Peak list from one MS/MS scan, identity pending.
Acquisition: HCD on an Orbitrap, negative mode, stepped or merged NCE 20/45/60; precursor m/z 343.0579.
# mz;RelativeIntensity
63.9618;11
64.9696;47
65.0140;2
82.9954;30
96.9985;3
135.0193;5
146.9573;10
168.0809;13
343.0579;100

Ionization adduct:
[M-H]-
Write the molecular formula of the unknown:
C17H16N2O2S2
Putative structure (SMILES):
Cc1cccc(-c2ncccc2CNS(=O)(=O)c2cccs2)c1
What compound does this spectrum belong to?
N-{[2-(3-METHYLPHENYL)PYRIDIN-3-YL]METHYL}THIOPHENE-2-SULFONAMIDE
